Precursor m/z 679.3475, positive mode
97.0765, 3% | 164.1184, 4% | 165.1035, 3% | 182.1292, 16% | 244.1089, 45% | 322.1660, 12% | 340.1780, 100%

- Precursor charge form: [2M+H]+
- Predicted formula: C18H21N5O2
- Calculated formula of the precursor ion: C36H43N10O4+
- Fragment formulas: 340.1780 C18H22N5O2+, 322.1660 C18H20N5O+, 244.1089 C13H14N3O2+, 182.1292 C9H16N3O+, 165.1035 C9H13N2O+, 164.1184 C9H14N3+, 97.0765 C5H9N2+
- Report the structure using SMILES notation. C(C(=O)NC1CCOC1c1cnn(C)c1C)c1ccc2cn[nH]c2c1
- Instrument: Bruker timsTOF Pro 2
- Which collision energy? 40 eV
- CCS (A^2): 242.1
